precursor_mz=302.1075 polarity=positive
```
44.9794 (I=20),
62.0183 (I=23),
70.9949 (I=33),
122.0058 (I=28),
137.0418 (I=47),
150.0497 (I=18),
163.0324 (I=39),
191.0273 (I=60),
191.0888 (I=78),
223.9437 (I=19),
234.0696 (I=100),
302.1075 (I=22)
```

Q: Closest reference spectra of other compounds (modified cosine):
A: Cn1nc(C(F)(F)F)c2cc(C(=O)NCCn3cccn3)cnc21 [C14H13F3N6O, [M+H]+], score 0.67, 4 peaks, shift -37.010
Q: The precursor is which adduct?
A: [M+H]+
Q: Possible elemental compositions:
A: C14H21ClNO2P (+1.3 ppm), C14H15N5OS (+1.6 ppm), C9H19NO10 (-2.2 ppm), C13H17ClFN3O2 (+3.0 ppm); 18 CHNOPSFCl formulas within 5 ppm
Q: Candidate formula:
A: C14H15N5OS
Q: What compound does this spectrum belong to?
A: 4-methyl-N-[2-(1H-pyrazol-1-yl)ethyl]-2-(1H-pyrrol-1-yl)-1,3-thiazole-5-carboxamide
Q: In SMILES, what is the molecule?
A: Cc1nc(-n2cccc2)sc1C(=O)NCCn1cccn1
Q: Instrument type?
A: Orbitrap ID-X, MSn scans merged into one pseudo-MS2
Q: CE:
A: merged NCE 15/20/40/60
